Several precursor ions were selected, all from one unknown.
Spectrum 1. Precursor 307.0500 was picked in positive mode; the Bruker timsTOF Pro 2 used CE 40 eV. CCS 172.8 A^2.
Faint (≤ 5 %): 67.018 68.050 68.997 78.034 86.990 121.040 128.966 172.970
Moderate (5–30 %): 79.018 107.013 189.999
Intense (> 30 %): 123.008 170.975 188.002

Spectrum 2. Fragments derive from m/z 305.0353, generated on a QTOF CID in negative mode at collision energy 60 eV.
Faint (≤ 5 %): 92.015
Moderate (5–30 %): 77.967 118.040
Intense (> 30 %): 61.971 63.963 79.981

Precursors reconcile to 306.0427 from 307.0500 as [M+H]+, 306.0426 from 305.0353 as [M-H]-.
FORMULA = C12H10N4O4S
FRAGMENTS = from the [M+H]+ precursor, 79.018 C5H3O+; 78.034 C5H4N+
SMILES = Cc1oc(-c2nc(-c3ccccn3)no2)cc1S(N)(=O)=O
NAME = 2-methyl-5-[3-(pyridin-2-yl)-1,2,4-oxadiazol-5-yl]furan-3-sulfonamide
